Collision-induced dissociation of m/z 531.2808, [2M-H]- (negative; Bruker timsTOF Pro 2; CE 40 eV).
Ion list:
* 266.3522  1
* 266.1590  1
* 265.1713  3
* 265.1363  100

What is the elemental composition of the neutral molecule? C14H19FN2O2
Identify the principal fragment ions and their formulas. 265.1363 C14H18FN2O2-
What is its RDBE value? 6
